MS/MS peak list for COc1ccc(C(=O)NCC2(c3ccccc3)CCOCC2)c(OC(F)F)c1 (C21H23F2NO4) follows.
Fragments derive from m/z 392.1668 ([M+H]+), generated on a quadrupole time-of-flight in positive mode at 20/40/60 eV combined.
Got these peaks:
mass=77.039, height=4
mass=95.029, height=9
mass=110.016, height=9
mass=151.040, height=6
mass=153.035, height=50
mass=201.037, height=100
mass=372.161, height=5
mass=392.167, height=16
CCS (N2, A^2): 188.2
